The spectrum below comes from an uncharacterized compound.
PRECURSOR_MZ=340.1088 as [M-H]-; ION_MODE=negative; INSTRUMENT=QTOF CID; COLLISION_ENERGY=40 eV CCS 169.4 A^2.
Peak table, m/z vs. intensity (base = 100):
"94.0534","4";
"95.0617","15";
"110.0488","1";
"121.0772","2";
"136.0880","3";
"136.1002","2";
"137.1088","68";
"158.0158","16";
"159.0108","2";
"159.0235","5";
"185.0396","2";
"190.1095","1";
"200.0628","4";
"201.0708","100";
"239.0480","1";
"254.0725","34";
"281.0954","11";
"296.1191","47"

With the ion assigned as [M-H]-, the free molecule has mass 340.1088 + 1.0073 = 341.1161.
With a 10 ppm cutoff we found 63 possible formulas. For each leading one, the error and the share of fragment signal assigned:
C11H13F2N9O2 +0.1 ppm, 100%
C13H19N5O4S +0.9 ppm, 100%
C12H17FN7O2P -1.4 ppm, 100%
Both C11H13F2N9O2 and C13H19N5O4S rationalize the MS/MS pattern to the same extent, and the correct formula is C13H19N5O4S (+0.9 ppm, RDBE 7).
The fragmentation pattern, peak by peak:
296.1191 C12H18N5O2S-, loss of carbon dioxide (CO2)
254.0725 C9H12N5O2S-, loss of C4H6O2
201.0708 C8H13N2O2S-, loss of C5H5N3O2
137.1088 C8H13N2-, loss of C5H5N3O4S
95.0617 C5H7N2-, loss of C8H11N3O4S
What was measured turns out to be Cc1nn(C(C)C)c(C)c1S(=O)(=O)Nc1cnn(C)c1C(=O)O, i.e. C13H19N5O4S.
